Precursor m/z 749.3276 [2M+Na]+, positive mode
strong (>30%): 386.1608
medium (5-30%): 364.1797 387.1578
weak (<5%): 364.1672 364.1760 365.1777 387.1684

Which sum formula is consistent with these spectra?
C20H21N5O2
PRECURSOR_FORMULA:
C40H42N10NaO4+
Instrument:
Bruker timsTOF Pro 2
CE:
20 eV
CCS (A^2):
285.6
